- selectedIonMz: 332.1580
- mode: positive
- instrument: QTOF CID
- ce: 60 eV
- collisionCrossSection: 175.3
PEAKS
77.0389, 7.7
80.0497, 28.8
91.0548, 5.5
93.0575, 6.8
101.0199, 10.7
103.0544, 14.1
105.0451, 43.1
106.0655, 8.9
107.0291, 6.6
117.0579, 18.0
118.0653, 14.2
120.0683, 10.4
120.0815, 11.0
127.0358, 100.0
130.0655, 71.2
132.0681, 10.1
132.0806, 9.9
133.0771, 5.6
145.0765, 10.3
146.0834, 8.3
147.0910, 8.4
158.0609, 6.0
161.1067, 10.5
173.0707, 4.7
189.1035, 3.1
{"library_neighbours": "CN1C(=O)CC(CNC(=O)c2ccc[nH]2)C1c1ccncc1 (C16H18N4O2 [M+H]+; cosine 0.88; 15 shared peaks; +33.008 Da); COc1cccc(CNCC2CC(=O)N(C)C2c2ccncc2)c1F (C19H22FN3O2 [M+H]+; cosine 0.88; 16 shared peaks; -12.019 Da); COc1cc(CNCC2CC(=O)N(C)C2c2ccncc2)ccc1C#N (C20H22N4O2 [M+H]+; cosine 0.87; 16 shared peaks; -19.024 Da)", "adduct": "[M+H]+", "candidate_formulas": "C9H22FN5O7 (+1.2 ppm), C18H19F2N3O (+3.3 ppm), C10H21N9O2S (-9.6 ppm); 42 CHNOPSFCl formulas within 10 ppm", "formula": "C18H19F2N3O", "fragments": "130.0655 C9H8N+; 127.0358 C7H5F2+; 105.0451 C6H5N2+", "smiles": "CN1C(=O)CC(CNCc2cccc(F)c2F)C1c1ccncc1"}
